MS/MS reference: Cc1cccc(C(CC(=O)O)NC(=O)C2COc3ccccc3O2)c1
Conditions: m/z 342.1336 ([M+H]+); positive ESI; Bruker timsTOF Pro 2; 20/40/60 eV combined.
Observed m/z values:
-----
77.040 18.8 [C6H5+]
79.055 5.4 [C6H7+]
91.055 20.8 [C7H7+]
93.071 65.3 [C7H9+]
107.050 13.1 [C7H7O+]
115.055 5.4 [C9H7+]
117.071 7.2 [C9H9+]
120.081 4.9 [C8H10N+]
121.066 100.0 [C8H9O+]
135.045 95.3 [C8H7O2+]
145.066 17.5 [C10H9O+]
163.039 12.3 [C9H7O3+]
163.076 13.2 [C10H11O2+]
164.036 6.5 [C8H6NO3+]
180.066 73.4 [C9H10NO3+]
282.113 22.3 [C17H16NO3+]
-----
Collision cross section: 181.5
